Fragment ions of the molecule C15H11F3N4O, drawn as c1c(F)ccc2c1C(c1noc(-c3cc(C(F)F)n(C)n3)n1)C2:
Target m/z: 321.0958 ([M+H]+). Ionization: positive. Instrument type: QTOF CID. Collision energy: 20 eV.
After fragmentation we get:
strong (>30%): 159.0375
medium (5-30%): 146.0407 121.0453 [C8H6F+] 303.0854 [C15H10F3N4+] 321.0962 [C15H12F3N4O+]
weak (<5%): 164.0515
